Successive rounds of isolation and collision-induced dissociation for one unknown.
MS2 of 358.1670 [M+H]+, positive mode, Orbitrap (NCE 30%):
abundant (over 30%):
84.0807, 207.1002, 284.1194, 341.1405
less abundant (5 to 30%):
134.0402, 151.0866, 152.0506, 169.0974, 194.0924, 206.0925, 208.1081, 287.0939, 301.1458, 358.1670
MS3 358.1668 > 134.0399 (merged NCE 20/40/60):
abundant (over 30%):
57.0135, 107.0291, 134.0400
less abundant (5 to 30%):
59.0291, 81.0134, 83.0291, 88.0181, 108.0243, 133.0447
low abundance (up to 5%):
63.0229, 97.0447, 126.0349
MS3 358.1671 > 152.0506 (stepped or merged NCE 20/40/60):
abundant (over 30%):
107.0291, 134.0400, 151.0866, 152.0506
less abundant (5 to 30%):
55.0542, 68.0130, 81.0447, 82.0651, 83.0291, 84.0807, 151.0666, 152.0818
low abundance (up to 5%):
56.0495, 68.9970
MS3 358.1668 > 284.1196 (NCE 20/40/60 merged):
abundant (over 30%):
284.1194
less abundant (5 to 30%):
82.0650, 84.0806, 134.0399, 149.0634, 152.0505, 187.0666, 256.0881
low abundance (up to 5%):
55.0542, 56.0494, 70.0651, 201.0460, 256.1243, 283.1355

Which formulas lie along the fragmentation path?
C18H21FN5O2+ -(C10H16N4O2)-> C8H5FN+
C18H21FN5O2+ -(C2H6N2O)-> C16H15FN3O+
{"formula": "C18H20FN5O2", "name": "Trelagliptin", "smiles": "Cn1c(=O)cc(N2CCCC(N)C2)n(Cc2cc(F)ccc2C#N)c1=O"}
